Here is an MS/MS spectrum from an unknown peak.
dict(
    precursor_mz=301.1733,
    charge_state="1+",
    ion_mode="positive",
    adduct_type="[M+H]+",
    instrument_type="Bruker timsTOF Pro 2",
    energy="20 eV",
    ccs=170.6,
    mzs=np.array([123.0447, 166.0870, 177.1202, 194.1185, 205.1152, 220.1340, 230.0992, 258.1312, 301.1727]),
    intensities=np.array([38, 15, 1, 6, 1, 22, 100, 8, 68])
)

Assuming [M+H]+, what neutral mass results? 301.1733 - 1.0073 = 300.1660 Da.
Accurate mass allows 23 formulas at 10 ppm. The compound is C15H22F2N2O2 (+3.6 ppm, 5 rings plus double bonds).
Breaking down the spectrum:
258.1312 C13H18F2NO2+, loss of C2H5N
230.0992 C11H14F2NO2+, loss of C4H9N
220.1340 C13H18NO2+, loss of C2H5F2N
194.1185 C11H16NO2+, loss of C4H7F2N
166.0870 C9H12NO2+, loss of C6H11F2N
123.0447 C7H7O2+, loss of C8H16F2N2
Name: 1-(2,2-difluoroethyl)-4-(3,4-dimethylfuran-2-carbonyl)-2-ethylpiperazine; Formula: C15H22F2N2O2; SMILES: CCC1CN(C(=O)c2occ(C)c2C)CCN1CC(F)F
